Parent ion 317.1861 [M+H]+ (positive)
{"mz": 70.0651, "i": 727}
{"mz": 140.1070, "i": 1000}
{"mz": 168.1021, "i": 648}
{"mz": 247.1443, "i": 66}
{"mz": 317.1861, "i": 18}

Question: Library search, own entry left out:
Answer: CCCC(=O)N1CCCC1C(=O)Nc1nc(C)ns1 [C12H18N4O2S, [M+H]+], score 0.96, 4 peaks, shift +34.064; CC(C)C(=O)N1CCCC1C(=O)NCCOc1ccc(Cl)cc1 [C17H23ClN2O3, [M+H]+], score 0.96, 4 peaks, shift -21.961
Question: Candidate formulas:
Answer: C18H24N2O3 (+0.4 ppm), C15H28ClF3O (+2.4 ppm), C14H28F3O2P (+2.9 ppm), C13H25ClN6O (+3.1 ppm), C13H24F4N2O2 (+4.5 ppm); 14 CHNOPSFCl formulas within 5 ppm
Question: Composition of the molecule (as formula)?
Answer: C18H24N2O3
Question: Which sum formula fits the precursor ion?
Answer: C18H25N2O3+
Question: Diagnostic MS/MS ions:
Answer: 70.0651 = pyrrolinium (proline/pyrrolidine immonium)
Question: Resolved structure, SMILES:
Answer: C1CCC(C(=O)NC2COc3ccccc3C2)N1C(=O)CCC
Question: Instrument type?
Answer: Orbitrap ID-X
Question: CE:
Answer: 20% (normalized)
